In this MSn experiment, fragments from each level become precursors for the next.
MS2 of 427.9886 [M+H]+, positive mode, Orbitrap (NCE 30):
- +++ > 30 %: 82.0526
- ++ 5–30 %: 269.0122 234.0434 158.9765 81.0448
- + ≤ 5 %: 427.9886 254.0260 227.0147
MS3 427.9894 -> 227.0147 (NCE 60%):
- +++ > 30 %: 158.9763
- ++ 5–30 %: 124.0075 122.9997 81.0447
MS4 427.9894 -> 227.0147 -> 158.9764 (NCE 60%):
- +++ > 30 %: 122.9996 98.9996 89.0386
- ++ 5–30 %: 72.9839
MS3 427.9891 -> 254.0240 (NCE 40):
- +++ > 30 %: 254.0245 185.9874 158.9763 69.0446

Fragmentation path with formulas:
C18H14Cl4N3O+ -(C7H4Cl2O)-> C11H10Cl2N3+
Formula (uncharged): C18H13Cl4N3O
2D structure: Clc1ccc(CON=C(Cn2ccnc2)c2ccc(Cl)cc2Cl)c(Cl)c1
Give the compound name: oxiconazole
